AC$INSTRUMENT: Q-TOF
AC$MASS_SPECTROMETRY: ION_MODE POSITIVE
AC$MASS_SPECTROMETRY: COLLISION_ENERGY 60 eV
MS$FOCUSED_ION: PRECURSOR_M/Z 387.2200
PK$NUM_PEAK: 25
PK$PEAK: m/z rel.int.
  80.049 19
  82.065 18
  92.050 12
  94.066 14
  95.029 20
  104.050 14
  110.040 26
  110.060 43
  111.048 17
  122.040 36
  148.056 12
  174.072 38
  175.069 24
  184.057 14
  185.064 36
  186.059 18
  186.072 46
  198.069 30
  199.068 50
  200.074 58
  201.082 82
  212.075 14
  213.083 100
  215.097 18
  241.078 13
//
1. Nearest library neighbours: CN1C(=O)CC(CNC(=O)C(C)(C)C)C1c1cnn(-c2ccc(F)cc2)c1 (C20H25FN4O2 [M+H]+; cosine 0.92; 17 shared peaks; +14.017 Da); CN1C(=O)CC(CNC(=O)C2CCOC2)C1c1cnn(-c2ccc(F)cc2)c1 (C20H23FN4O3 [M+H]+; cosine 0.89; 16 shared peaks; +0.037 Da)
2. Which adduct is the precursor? [M+H]+
3. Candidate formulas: C18H28F2N4O3 (-0.6 ppm), C21H27FN4O2 (+2.4 ppm), C21H35FOS2 (+3.6 ppm), C11H31FN10S2 (-8.1 ppm); 68 CHNOPSFCl formulas within 10 ppm
4. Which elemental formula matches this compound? C21H27FN4O2
5. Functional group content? amide; lactam; benzene ring; pyrazole; aryl fluoride
6. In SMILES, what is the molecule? C(NC(=O)CCC(C)C)C1CC(=O)N(C)C1c1cnn(-c2ccc(F)cc2)c1
